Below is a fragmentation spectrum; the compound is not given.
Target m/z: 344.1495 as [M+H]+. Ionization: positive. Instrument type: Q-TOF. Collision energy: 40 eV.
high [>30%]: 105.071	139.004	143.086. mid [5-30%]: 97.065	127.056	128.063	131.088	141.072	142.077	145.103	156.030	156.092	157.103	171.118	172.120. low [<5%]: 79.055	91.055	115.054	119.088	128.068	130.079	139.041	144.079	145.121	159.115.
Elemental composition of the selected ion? C19H22NO5+. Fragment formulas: 145.103 C11H13+; 143.086 C11H11+; 139.004 C6H3O4+; 128.063 C10H8+; 105.071 C8H9+. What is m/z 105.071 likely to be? C8H9+. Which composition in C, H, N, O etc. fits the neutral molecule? C19H21NO5. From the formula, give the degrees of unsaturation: 10. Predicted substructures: carboxylic acid, amide, benzene ring, furan. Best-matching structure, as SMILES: c1(C2(CNC(=O)c3ccc(C(=O)O)o3)CCOCC2)ccccc1C.
